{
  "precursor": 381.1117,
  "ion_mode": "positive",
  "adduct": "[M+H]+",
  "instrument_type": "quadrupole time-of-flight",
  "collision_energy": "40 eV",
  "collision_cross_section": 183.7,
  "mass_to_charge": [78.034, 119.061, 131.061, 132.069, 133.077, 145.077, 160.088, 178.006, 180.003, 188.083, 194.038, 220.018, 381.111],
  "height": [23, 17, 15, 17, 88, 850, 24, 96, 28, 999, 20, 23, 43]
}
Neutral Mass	380.1040
Precursor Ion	C20H18ClN4O2+
Fragments	188.083 C10H10N3O+; 178.006 C9H5ClNO+; 145.077 C9H9N2+
Formula	C20H17ClN4O2
Rdbe	14
Groups	amide, benzene ring, pyridine, imidazole, aryl chloride
Smiles	Cc1nc2ccccn2c1CNC(=O)c1c(-c2ccccc2Cl)noc1C
